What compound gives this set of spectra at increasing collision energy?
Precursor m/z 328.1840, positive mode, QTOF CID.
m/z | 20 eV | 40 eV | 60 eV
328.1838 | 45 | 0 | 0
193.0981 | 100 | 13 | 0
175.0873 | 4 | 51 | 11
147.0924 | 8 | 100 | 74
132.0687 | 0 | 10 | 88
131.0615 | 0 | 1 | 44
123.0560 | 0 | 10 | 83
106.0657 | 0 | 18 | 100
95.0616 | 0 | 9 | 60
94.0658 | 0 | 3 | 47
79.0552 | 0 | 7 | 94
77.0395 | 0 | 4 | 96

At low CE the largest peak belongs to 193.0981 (C10H13N2O2+); by high CE, 106.0657 (C7H8N+) is largest.
- What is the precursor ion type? [M+H]+
- Which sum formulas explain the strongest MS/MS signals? 193.0981 C10H13N2O2+, 132.0687 C8H8N2+, 106.0657 C7H8N+
- Molecular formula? C16H23F2N3O2
- Proposed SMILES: C1(F)(F)CCC(CNC(=O)c2cn(C)nc2C2CCOCC2)C1
